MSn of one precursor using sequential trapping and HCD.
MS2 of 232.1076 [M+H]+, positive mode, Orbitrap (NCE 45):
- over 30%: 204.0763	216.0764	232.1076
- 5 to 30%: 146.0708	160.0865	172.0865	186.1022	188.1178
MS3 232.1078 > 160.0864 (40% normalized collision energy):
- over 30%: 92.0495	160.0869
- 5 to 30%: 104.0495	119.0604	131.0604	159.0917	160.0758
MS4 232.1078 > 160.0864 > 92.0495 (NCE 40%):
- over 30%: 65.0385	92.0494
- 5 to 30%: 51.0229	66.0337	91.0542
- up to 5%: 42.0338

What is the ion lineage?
C12H14N3O2+ -(C3H4O2)-> C9H10N3+
Q: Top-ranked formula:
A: C12H13N3O2
Q: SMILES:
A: C1CC1c1cc(C(=O)O)c2c(C)nn(C)c2n1
Q: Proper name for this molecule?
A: 6-cyclopropyl-1,3-dimethyl-1H-pyrazolo[3,4-b]pyridine-4-carboxylic acid
